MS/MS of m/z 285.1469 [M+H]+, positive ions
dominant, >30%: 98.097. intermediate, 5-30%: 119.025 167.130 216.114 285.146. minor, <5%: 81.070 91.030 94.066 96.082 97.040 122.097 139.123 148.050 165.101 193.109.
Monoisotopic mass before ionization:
284.1386
Determine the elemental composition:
C14H16N6O
Major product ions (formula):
216.114 C12H14N3O+, 119.025 C6H3N2O+, 98.097 C6H12N+
Rings/DBs:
10
Enter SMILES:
c1(C(=O)N2CCC(Cn3ccnn3)CC2)cc(C#N)c[nH]1
MS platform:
Bruker timsTOF Pro 2
Which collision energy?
stepped 20/40/60 eV
CCS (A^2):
178.9
